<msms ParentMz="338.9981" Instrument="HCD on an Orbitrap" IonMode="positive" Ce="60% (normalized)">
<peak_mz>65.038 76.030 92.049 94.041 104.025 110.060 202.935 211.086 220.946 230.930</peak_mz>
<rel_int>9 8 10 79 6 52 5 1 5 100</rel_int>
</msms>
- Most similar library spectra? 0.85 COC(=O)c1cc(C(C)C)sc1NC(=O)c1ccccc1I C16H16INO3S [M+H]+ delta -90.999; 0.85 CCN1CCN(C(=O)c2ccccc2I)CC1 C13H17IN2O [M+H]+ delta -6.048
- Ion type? [M+H]+
- So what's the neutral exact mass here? 337.9916
- Give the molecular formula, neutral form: C13H11IN2O
- State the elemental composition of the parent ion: C13H12IN2O+
- SMILES: Ic1ccccc1C(=O)Nc1ncccc1C
